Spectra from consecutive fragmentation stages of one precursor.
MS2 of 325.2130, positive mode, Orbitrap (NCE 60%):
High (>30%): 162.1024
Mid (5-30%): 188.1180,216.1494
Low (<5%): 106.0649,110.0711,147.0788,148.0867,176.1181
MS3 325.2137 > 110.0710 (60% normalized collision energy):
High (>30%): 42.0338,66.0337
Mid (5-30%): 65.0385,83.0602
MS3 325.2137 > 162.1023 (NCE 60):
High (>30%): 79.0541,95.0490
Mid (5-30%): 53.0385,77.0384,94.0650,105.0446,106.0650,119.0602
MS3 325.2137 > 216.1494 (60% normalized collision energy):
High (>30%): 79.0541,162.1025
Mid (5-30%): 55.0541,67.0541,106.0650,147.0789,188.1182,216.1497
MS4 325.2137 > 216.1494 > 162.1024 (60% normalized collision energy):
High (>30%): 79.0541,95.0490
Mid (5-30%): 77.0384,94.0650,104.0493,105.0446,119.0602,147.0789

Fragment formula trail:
C18H25N6+ -(C13H17N3)-> C5H8N3+
C18H25N6+ -(C9H13N3)-> C9H12N3+
C18H25N6+ -(C5H7N3)-> C13H18N3+ -(C4H6)-> C9H12N3+
Selected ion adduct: [M+H]+. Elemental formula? C18H24N6. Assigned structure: Cc1cc(NC2CCN(c3ncnc4c3CCCC4)CC2)ncn1. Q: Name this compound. 6-methyl-N-[1-(5,6,7,8-tetrahydroquinazolin-4-yl)piperidin-4-yl]pyrimidin-4-amine.
